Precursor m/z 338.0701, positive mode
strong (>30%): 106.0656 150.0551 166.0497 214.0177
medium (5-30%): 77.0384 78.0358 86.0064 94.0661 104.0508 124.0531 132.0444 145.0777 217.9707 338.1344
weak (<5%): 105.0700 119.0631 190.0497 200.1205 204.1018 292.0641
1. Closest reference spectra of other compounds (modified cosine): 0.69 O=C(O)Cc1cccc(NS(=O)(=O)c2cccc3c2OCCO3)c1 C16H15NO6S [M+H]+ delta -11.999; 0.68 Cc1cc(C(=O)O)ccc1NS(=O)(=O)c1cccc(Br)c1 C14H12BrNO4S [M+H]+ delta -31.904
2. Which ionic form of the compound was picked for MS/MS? [M+H]+
3. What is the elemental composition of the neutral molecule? C15H15NO6S
4. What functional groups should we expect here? carboxylic acid; phenol; methoxy; aniline nitrogen; sulfonamide; benzene ring
5. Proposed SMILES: COc1ccc(O)c(S(=O)(=O)Nc2cccc(CC(=O)O)c2)c1
6. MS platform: Bruker timsTOF Pro 2
7. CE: 20/40/60 eV combined
